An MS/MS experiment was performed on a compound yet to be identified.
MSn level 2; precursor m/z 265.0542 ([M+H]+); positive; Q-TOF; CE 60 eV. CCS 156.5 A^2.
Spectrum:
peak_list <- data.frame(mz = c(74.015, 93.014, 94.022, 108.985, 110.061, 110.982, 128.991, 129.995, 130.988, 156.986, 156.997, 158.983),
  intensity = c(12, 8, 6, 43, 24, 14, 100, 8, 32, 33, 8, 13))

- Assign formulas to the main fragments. 156.986 C7H3ClFO+, 128.991 C6H3ClF+, 94.022 C6H3F+, 93.014 C6H2F+, 74.015 C6H2+
- Assign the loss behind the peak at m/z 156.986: C6H8N2
- Identify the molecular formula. C13H10ClFN2O
- How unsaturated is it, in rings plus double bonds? 9
- Resolved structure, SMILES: Cc1cnccc1NC(=O)c1ccc(Cl)cc1F
